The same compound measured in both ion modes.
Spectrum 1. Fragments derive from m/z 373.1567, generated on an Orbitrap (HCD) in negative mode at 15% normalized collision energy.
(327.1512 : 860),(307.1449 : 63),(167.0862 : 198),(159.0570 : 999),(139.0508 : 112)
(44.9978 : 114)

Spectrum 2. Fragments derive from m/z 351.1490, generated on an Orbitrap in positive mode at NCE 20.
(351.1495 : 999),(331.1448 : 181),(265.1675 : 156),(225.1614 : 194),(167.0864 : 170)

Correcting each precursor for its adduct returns 328.1585 from 373.1567 as [M+HCOO]-; 328.1598 from 351.1490 as [M+Na]+.
{"formula": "C19H21FN2O2", "fragments": "from the [M+Na]+ precursor, 331.1448 C19H20N2NaO2+", "smiles": "CC(NC(=O)C(c1ccccc1)c1ccccc1)C(=O)NCCF"}
